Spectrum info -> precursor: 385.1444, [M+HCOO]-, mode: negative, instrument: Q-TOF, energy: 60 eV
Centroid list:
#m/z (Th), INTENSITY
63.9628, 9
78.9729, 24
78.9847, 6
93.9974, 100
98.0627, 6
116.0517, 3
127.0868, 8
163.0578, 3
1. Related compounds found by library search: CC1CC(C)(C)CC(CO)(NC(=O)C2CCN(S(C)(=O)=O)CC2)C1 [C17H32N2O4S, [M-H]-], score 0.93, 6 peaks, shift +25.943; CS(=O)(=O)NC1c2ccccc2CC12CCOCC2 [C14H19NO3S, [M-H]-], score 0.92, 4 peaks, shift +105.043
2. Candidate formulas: C14H18F2N6O2 (+0.8 ppm), C16H24N2O4S (+1.5 ppm), C21H21FO3 (-3.8 ppm), C12H23F2N4O3P (-4.1 ppm), C13H28N2O4S2 (-8.4 ppm); 58 CHNOPSFCl formulas within 10 ppm
3. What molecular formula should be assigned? C16H24N2O4S
4. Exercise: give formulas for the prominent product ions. 93.9974 CH4NO2S-, 78.9729 HNO2S-, 63.9628 O2S-
5. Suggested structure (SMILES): COCc1ccccc1CNC(=O)C1CCN(S(C)(=O)=O)CC1
